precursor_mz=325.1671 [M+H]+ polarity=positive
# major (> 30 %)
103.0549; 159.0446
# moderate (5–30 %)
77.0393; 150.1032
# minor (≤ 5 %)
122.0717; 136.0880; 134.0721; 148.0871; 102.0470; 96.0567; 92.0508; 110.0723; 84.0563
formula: C18H20N4O2
fragments: 159.0446 C10H7O2+; 150.1032 C8H12N3+; 148.0871 C8H10N3+; 136.0880 C7H10N3+; 134.0721 C7H8N3+; 122.0717 C6H8N3+; 103.0549 C8H7+; 77.0393 C6H5+
smiles: Cc1nc(C2CCCN(C(=O)c3cc4c(C)cccc4o3)C2)n[nH]1
instrument: Bruker timsTOF Pro 2
collision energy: 60 eV
ccs: 180.8
